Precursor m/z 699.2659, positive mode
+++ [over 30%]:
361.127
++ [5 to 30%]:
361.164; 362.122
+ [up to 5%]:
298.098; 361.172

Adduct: [2M+Na]+
Formula: C18H18N4O3
Precursor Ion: C36H36N8NaO6+
Fragments: 361.127 C18H18N4NaO3+
Instrument: Bruker timsTOF Pro 2
Collision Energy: 60 eV
Ccs: 254.0
